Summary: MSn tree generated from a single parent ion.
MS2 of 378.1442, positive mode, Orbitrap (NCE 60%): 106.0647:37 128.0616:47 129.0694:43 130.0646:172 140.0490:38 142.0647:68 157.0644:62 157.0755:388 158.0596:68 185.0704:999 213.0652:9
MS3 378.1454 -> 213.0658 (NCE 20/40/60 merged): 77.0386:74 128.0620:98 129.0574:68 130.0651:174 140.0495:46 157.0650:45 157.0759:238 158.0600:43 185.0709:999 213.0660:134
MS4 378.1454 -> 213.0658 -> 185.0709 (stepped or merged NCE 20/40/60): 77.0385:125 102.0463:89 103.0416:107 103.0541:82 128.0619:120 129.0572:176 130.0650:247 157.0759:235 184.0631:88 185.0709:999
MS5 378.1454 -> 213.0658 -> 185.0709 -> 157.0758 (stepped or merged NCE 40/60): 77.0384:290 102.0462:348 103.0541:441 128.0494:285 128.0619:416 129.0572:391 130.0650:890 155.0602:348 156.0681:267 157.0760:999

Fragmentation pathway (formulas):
C21H20N3O4+ -(C9H11NO2)-> C12H9N2O2+ -(CO)-> C11H9N2O+ -(CO)-> C10H9N2+
adduct: [M+H]+
formula: C21H19N3O4
smiles: C(Cc1ccccc1)(NC(=O)Cn1nc(-c2ccccc2)ccc1=O)C(=O)O
